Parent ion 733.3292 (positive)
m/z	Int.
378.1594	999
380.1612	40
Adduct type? [2M+Na]+. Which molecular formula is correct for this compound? C20H22FN3O2. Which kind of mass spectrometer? Bruker timsTOF Pro 2. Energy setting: 60 eV. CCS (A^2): 261.4.
